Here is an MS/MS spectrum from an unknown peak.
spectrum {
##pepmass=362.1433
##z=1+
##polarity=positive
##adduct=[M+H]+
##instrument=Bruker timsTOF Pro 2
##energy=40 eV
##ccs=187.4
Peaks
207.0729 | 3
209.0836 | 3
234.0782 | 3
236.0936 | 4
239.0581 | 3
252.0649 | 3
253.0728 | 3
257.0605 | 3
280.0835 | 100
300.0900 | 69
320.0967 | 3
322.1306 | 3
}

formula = C17H17F2N5O2
smiles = CC(C)n1ncc2c(C(=O)O)cc(C=Cc3cn(C)nc3C(F)F)nc21
